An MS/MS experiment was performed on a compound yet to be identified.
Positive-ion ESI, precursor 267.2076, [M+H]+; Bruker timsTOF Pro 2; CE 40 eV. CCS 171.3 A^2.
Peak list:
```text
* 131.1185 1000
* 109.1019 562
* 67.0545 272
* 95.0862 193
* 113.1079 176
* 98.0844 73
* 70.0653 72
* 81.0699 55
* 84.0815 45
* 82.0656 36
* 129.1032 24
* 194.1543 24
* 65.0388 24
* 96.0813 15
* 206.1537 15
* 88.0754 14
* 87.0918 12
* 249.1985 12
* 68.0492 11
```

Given [M+H]+, one obtains M = 267.2076 - 1.0073 = 266.2003 Da.
Within 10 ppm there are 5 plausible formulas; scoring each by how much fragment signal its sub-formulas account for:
C12H27FN2O3 -0.9 ppm, 39%
C15H26N2O2 +3.4 ppm, 98%
C8H23FN8O +9.2 ppm, 55%
Since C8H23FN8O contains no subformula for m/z 249.1985, and C15H26N2O2 yields C15H25N2O+, the latter is preferred.
Top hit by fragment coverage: C15H26N2O2 [+3.4 ppm, RDBE 4]
Breaking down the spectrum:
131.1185 C6H15N2O+, loss of C9H12O
113.1079 C6H13N2+, loss of C9H14O2
109.1019 C8H13+, loss of C7H14N2O2
98.0844 C5H10N2+, loss of C10H17O2
95.0862 C7H11+, loss of C8H16N2O2
70.0653 C4H8N+, loss of C11H19NO2
67.0545 C5H7+, loss of C10H20N2O2
The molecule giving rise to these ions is CN1CCN(C(=O)CC2CC3CCC2C3)C(CO)C1 (C15H26N2O2).
Why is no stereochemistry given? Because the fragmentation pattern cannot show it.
